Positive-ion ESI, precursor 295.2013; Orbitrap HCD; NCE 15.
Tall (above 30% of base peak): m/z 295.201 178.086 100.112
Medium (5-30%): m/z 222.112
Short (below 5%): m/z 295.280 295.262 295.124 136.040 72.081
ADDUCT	[M+H]+
FORMULA	C16H26N2O3
FRAGMENTS	222.112 C12H16NO3+; 178.086 C10H12NO2+; 100.112 C6H14N+
NEUTRAL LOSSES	C4H11N (diethylamine) to 222.112
CLASS	Benzene and substituted derivatives / Benzoic acids and derivatives
SMILES	CCCOc1ccc(C(=O)OCCN(CC)CC)cc1N
NAME	proparacaine
